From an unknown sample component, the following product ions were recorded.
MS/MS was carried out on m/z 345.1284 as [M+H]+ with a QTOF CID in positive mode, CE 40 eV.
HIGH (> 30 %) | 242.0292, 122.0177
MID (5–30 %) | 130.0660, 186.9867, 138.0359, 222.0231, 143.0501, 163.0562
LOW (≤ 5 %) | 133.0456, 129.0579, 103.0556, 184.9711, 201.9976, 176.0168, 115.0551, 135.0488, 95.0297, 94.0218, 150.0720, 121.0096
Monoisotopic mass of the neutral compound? 344.1206. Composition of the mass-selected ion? C15H22FN2O4S+. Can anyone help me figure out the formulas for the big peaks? 242.0292 C10H9FNO3S+, 201.9976 C7H5FNO3S+, 186.9867 C7H4FO3S+, 184.9711 C7H2FO3S+, 176.0168 C9H6NOS+, 138.0359 C7H5FNO+. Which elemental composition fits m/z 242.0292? C10H9FNO3S+. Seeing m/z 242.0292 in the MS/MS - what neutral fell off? C5H13NO. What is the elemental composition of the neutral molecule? C15H21FN2O4S. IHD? 6. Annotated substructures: amide, alcohol, sulfonamide, benzene ring, aryl fluoride. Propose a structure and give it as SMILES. CCCC(O)CNC(=O)c1ccc(F)c(S(=O)(=O)NC2CC2)c1. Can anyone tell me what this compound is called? 3-(cyclopropylsulfamoyl)-4-fluoro-N-(2-hydroxypentyl)benzamide.
